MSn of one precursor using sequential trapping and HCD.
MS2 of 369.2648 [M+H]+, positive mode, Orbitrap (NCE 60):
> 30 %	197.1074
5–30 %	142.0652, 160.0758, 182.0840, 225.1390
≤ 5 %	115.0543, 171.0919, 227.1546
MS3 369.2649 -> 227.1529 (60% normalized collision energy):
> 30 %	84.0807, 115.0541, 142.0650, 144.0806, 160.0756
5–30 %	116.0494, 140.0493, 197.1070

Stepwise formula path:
C22H33N4O+ -(C7H14N2O)-> C15H19N2+
FORMULA	C22H32N4O
SMILES	C(NCC(O)CN1CCCC1)c1cc2ccccc2nc1N1CCCCC1
